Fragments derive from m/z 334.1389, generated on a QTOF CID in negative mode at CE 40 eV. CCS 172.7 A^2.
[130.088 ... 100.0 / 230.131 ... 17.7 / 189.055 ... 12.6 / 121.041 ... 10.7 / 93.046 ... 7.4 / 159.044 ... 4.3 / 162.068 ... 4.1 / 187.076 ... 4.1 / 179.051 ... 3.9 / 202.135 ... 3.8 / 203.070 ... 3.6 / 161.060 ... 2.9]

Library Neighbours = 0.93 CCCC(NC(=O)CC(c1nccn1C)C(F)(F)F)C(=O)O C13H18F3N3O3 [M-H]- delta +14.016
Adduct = [M-H]-
Neutral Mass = 335.1457
Formula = C14H20F3N3O3
Smiles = CC(C)CC(NC(=O)CC(c1nccn1C)C(F)(F)F)C(=O)O
Name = (2S)-4-methyl-2-[4,4,4-trifluoro-3-(1-methyl-1H-imidazol-2-yl)butanamido]pentanoic acid
